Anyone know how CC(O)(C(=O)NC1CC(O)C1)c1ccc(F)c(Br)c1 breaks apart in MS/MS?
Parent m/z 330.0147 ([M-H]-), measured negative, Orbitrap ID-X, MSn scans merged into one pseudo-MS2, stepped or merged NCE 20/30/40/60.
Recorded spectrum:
MZ=41.003, intensity=0.07; MZ=41.998, intensity=0.61; MZ=78.919, intensity=0.64; MZ=86.024, intensity=0.49; MZ=95.030, intensity=0.16; MZ=117.034, intensity=0.13; MZ=137.041, intensity=0.20; MZ=156.066, intensity=0.08; MZ=214.951, intensity=0.11; MZ=216.967, intensity=0.13; MZ=259.973, intensity=1.00; MZ=330.015, intensity=0.62
